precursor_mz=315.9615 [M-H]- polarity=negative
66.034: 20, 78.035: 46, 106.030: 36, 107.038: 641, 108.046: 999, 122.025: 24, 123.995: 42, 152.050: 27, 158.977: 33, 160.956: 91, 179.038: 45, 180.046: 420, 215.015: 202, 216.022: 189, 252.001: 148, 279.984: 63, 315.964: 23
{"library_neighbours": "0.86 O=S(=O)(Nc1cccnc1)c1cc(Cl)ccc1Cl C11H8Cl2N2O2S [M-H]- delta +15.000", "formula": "C12H9Cl2NO3S", "fragments": "279.984 C12H7ClNO3S-, 108.046 C6H6NO-, 107.038 C6H5NO-, 106.030 C6H4NO-, 78.035 C5H4N-", "neutral_losses": "ClH (hydrogen chloride) to 279.984", "smiles": "O=S(=O)(Nc1cccc(O)c1)c1cc(Cl)ccc1Cl", "instrument": "Bruker timsTOF Pro 2", "collision_energy": "40 eV", "ccs": "162.3"}
